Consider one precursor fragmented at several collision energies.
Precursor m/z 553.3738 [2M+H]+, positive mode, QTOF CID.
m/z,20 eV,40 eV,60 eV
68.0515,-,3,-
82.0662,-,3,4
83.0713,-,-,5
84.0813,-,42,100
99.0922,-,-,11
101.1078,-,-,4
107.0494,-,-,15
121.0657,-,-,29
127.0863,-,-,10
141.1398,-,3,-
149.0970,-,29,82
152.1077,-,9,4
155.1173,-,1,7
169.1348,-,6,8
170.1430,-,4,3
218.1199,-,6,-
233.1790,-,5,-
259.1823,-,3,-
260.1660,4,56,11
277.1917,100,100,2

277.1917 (C16H25N2O2+) is most intense at low collision energy but is overtaken by 84.0813 (C5H10N+) at high collision energy.
{"fragments": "277.1917 C16H25N2O2+; 260.1660 C16H22NO2+; 149.0970 C10H13O+; 127.0863 C6H11N2O+; 121.0657 C8H9O+; 107.0494 C7H7O+; 99.0922 C5H11N2+; 84.0813 C5H10N+", "formula": "C16H24N2O2", "name": "1-(3-aminopiperidin-1-yl)-2-(2-methylphenoxy)butan-1-one", "smiles": "CCC(Oc1ccccc1C)C(=O)N1CCCC(N)C1"}
